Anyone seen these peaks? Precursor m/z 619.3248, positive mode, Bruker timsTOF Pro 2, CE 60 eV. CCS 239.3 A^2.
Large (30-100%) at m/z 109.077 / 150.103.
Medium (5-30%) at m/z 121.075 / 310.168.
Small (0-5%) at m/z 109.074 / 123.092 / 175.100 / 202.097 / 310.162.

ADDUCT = [2M+H]+
NEUTRAL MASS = 309.1590
FORMULA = C17H19N5O
FRAGMENTS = 150.103 C8H12N3+; 121.075 C7H9N2+; 109.077 C6H9N2+
SMILES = c12ncn(C)c1CCN(Cc1nnc(-c3ccc(C)cc3)o1)C2
NAME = 2-({1-methyl-1H,4H,5H,6H,7H-imidazo[4,5-c]pyridin-5-yl}methyl)-5-(4-methylphenyl)-1,3,4-oxadiazole
